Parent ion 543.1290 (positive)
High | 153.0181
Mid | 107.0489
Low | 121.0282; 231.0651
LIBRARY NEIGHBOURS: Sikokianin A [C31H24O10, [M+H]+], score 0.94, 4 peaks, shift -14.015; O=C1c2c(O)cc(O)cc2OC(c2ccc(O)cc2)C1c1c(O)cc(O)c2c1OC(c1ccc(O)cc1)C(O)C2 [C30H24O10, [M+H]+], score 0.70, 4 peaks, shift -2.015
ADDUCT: [M+H]+
CANDIDATE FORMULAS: C27H22F3N2O5P (-0.2 ppm), C30H22O10 (+0.8 ppm), C22H28FN4O5PS2 (-1.0 ppm), C20H31O13PS (-1.1 ppm), C31H18N4O6 (-1.7 ppm); 337 CHNOPSFCl formulas within 5 ppm
FORMULA: C30H22O10
FRAGMENTS: 231.0651 C13H11O4+; 153.0181 C7H5O4+; 121.0282 C7H5O2+; 107.0489 C7H7O+
CLASS: Flavonoids / Biflavonoids and polyflavonoids
GROUPS: ketone; phenol; benzene ring
SMILES: O=C1c2c(O)cc(O)cc2OC(c2ccc(O)cc2)C1C1C(=O)c2c(O)cc(O)cc2OC1c1ccc(O)cc1
MAIN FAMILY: Thymelaeaceae
INSTRUMENT: Orbitrap ID-X
COLLISION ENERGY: NCE 60%
